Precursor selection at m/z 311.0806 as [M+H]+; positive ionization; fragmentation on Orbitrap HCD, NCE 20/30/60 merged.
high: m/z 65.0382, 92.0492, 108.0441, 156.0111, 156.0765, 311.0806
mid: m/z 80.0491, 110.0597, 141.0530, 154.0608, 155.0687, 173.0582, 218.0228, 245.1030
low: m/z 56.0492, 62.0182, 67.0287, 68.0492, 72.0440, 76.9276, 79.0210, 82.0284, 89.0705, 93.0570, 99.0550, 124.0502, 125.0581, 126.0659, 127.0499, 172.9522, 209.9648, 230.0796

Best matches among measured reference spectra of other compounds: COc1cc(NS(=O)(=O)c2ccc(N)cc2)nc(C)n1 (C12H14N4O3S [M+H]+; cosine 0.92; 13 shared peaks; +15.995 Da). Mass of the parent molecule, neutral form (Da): 310.0736. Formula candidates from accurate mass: C10H16F2N4OS2 (-0.1 ppm), C12H14N4O4S (-0.8 ppm), C13H15FN4S2 (+3.6 ppm); 34 CHNOPSFCl formulas within 5 ppm. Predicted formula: C12H14N4O4S. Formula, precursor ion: C12H15N4O4S+. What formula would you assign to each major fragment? 218.0228 C6H8N3O4S+; 156.0765 C6H10N3O2+; 156.0111 C6H6NO2S+; 155.0687 C6H9N3O2+; 154.0608 C6H8N3O2+; 141.0530 C5H7N3O2+; 127.0499 C5H7N2O2+; 92.0492 C6H6N+. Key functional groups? methoxy, aniline nitrogen, sulfonamide, benzene ring, pyrimidine. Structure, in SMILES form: COc1cc(NS(=O)(=O)c2ccc(N)cc2)nc(OC)n1. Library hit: sulfadimethoxine.
